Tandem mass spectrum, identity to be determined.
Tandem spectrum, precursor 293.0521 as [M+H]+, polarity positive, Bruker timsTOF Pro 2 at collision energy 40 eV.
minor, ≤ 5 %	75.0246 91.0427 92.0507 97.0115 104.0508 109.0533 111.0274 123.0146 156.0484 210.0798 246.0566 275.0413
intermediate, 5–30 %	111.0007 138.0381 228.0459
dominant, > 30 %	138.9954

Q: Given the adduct [M+H]+, what is the neutral mass? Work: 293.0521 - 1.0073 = 292.0448 Da.
65 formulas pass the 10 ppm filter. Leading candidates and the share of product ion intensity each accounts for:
C11H14ClFN2O2S -0.1 ppm, 100%
C14H13ClN2OS +3.8 ppm, 100%
C13H13N2O2PS +4.4 ppm, 100%
On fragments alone C14H13ClN2OS and C13H13N2O2PS are a draw. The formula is C14H13ClN2OS (+3.8 ppm, RDBE 9).
What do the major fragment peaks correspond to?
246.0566 C13H11ClN2O+, loss of CH3S
138.0381 C7H8NS+, loss of C7H6ClNO
123.0146 C6H5NS+, loss of C8H9ClNO
Which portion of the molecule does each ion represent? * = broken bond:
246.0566 *Cc1ccnc(NC(=O)c2ccccc2Cl)c1
138.0381 *c1cc(CSC)ccn1
123.0146 *SCc1ccnc(*)c1
Which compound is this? 2-chloro-N-{4-[(methylsulfanyl)methyl]pyridin-2-yl}benzamide, C14H13ClN2OS, SMILES CSCc1ccnc(NC(=O)c2ccccc2Cl)c1.
